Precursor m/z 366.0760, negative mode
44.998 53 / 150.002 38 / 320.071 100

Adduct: [M+HCOO]-
Formula: C14H15N3O4S
Precursor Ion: C15H16N3O6S-
Rdbe: 9
Groups: amide; alcohol; piperidine; thiophene
Smiles: NC(=O)C1(O)CCN(C(=O)c2cc(-c3cccs3)on2)CC1
Instrument: Orbitrap ID-X
Collision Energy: 20% (normalized)
